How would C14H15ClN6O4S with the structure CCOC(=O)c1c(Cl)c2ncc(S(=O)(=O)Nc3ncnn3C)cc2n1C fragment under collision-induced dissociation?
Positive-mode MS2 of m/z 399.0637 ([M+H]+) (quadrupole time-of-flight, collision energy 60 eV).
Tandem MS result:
strong (>30%): 210.020
medium (5-30%): 209.012 191.002 165.022
weak (<5%): 192.009 164.014 131.061 129.045
CCS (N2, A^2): 193.6
